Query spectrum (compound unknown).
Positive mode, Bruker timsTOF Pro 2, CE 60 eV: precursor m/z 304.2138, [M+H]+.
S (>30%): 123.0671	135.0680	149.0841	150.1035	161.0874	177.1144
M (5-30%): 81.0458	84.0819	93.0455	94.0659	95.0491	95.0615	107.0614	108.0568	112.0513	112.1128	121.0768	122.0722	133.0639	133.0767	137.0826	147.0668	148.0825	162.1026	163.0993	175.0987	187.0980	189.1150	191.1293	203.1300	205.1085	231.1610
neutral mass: 303.2059
diagnostic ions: 84.0819 = tetrahydropyridinium (piperidine type)
formula: C16H25N5O
smiles: CN(C)C(=O)C1CCCN(c2cc(NCC3CC3)ncn2)C1
